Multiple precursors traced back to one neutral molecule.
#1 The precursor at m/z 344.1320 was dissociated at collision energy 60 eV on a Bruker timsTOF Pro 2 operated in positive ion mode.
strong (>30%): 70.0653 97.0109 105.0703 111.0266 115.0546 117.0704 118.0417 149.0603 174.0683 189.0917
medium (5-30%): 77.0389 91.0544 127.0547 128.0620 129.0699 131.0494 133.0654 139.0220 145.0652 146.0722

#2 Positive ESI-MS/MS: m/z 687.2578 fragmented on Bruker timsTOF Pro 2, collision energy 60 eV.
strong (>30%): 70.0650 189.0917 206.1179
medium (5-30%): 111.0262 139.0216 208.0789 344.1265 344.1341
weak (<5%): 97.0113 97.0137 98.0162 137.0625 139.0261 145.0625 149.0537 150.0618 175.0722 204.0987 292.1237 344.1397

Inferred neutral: 343.1247 from 344.1320 as [M+H]+, 343.1253 from 687.2578 as [2M+H]+
Formula	C19H21NO3S
Fragments	from the [2M+H]+ precursor, 208.0789 C11H14NOS+; 206.1179 C12H16NO2+; 189.0917 C12H13O2+; 139.0216 C7H7OS+; 70.0650 C4H8N+
Name	1-[2-(2,3-dihydro-1,4-benzodioxin-5-yl)pyrrolidin-1-yl]-3-(thiophen-3-yl)propan-1-one
Smiles	O=C(CCc1ccsc1)N1CCCC1c1cccc2c1OCCO2
